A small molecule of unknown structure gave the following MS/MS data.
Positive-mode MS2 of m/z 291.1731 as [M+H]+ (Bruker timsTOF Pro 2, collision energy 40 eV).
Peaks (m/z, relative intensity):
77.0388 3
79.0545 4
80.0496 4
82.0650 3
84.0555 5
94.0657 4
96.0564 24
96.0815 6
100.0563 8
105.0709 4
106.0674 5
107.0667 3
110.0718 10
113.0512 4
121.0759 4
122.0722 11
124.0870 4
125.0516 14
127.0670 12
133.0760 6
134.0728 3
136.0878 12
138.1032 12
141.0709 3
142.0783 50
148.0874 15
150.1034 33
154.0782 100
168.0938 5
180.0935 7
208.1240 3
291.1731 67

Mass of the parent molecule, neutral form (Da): 290.1655. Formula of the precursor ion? C14H20FN6+. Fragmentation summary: 154.0782 C7H9FN3+; 150.1034 C8H12N3+; 148.0874 C8H10N3+; 142.0783 C6H9FN3+; 96.0564 C4H6N3+. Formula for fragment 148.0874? C8H10N3+. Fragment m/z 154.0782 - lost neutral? C7H11N3. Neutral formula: C14H19FN6. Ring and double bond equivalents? 8. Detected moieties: aniline nitrogen; piperidine; pyrazole; pyrimidine; aryl fluoride. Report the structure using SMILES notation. c1(F)c(C)nc(C)nc1N1CCC(c2cc(N)[nH]n2)CC1.
